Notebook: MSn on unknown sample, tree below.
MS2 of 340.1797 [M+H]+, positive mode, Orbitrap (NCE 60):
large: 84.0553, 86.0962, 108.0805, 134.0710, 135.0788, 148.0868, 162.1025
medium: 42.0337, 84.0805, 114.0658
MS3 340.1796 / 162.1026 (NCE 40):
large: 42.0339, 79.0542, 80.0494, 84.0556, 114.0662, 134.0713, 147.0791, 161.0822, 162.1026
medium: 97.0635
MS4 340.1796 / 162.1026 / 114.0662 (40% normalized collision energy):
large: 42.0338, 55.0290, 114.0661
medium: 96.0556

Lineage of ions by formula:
C15H26N5O2S+, minus C6H14N2O2S gives C9H12N3+
{"formula": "C15H25N5O2S", "smiles": "Cc1nc(C2CN(S(=O)(=O)N3CCCCC3)CC2C2CC2)n[nH]1"}
